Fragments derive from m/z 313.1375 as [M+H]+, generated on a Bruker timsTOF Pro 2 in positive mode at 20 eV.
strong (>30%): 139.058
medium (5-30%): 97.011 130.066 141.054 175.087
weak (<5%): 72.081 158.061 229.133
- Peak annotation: 229.133 C14H17N2O+; 175.087 C10H11N2O+; 139.058 C8H11S+; 130.066 C9H8N+; 97.011 C5H5S+
- List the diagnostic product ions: 130.066 = indolylmethyl (quinolinium)
- Identify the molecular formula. C18H20N2OS
- Write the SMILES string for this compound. c1[nH]c2ccccc2c1CC(=O)NC(c1cccs1)C(C)C
- What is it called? 2-(1H-indol-3-yl)-N-[2-methyl-1-(thiophen-2-yl)propyl]acetamide
